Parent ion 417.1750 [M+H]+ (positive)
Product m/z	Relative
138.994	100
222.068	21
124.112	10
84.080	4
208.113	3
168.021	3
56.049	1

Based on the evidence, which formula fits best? C23H26ClFN2O2
Please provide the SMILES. O=C(c1ccc(Cl)cc1)N1CCC(N2CCC(Oc3ccccc3F)CC2)CC1
MS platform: Orbitrap ID-X
Which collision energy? NCE 45%
